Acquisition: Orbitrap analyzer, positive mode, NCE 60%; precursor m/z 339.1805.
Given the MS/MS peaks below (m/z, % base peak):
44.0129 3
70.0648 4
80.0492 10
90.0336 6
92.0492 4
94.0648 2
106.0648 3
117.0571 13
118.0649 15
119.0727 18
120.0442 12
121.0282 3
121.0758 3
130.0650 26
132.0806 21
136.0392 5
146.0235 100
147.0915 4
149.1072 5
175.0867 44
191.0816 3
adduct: [M+H]+
precursor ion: C19H23N4O2+
diagnostic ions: 70.0648 = pyrrolinium (proline/pyrrolidine immonium)
formula: C19H22N4O2
rdbe: 11
groups: amide; urea; benzene ring; pyridine; pyrrolidine
smiles: CCNC(=O)c1ccc(NC(=O)N2CCCC2c2cccnc2)cc1
